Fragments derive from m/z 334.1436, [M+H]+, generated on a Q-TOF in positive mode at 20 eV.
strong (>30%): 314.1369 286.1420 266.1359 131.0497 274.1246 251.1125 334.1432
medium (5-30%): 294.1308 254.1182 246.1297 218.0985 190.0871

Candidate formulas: C13H21ClFN5O2 (-1.4 ppm), C15H20N5O2P (+2.6 ppm), C16H19F4NO2 (+3.4 ppm), C15H21F2NO5 (-7.4 ppm); 53 CHNOPSFCl formulas within 10 ppm. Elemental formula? C16H19F4NO2. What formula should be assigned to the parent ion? C16H20F4NO2+. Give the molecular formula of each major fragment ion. 314.1369 C16H19F3NO2+; 294.1308 C16H18F2NO2+; 274.1246 C16H17FNO2+; 190.0871 C11H12NO2+. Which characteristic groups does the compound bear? amide; benzene ring. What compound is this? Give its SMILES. CCOc1ccccc1C(F)(F)C(=O)NCC1CCC(F)(F)C1.
